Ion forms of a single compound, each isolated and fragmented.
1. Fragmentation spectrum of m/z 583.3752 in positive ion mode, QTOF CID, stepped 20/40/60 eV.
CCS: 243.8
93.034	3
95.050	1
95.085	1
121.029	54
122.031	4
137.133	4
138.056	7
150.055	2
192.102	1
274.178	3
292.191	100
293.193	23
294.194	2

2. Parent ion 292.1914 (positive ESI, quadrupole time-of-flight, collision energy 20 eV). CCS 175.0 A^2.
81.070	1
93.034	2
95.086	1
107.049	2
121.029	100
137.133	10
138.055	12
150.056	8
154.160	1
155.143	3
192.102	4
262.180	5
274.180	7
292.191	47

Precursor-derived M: 291.1840 from 583.3752 as [2M+H]+; 291.1841 from 292.1914 as [M+H]+.
1. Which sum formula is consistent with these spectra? C17H25NO3
2. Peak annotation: from the [M+H]+ precursor, 274.180 C17H24NO2+; 150.056 C8H8NO2+; 138.055 C7H8NO2+; 137.133 C10H17+; 121.029 C7H5O2+
3. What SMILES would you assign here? CC(C)(CNC(=O)c1cccc(O)c1)CC1CCOCC1
